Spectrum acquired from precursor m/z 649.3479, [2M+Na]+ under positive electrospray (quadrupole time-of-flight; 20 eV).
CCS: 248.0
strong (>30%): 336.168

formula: C18H23N3O2
fragments: 336.168 C18H23N3NaO2+
